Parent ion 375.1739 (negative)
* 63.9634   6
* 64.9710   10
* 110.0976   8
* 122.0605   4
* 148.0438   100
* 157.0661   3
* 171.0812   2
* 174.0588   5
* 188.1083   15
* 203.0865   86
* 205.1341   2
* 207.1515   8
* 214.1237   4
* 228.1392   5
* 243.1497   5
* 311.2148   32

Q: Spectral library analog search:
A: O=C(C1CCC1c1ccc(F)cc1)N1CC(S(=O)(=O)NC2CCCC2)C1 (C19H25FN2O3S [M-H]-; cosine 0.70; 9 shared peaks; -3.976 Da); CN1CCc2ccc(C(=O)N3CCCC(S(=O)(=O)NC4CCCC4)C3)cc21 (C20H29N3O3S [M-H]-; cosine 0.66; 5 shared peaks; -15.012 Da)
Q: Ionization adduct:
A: [M-H]-
Q: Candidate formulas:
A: C20H28N2O3S (-2.4 ppm), C14H26FN6O3P (+6.3 ppm), C10H29FN8O2S2 (-7.2 ppm); 79 CHNOPSFCl formulas within 10 ppm
Q: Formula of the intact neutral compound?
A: C20H28N2O3S
Q: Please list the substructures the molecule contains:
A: amide; sulfonamide; benzene ring
Q: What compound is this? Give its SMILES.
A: c1ccc(C2CC(CC(=O)N3CC(S(=O)(=O)NC4CCCC4)C3)C2)cc1
Q: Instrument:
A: Bruker timsTOF Pro 2
Q: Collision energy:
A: 40 eV
Q: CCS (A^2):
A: 198.6
